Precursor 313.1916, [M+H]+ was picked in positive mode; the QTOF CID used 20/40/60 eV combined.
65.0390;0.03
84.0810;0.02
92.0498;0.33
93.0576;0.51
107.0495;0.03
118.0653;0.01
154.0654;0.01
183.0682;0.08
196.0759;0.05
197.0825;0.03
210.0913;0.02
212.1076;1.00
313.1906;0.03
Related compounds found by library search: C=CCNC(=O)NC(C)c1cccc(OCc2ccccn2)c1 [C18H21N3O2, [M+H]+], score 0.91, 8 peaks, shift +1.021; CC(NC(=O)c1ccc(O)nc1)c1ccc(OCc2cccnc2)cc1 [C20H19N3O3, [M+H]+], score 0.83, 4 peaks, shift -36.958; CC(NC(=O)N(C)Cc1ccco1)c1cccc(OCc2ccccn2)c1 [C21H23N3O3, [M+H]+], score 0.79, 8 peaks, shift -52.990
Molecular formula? C19H24N2O2
Groups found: alcohol, secondary amine, benzene ring, pyridine
Structure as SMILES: CC(NCC1(O)CCC1)c1cccc(OCc2ccccn2)c1
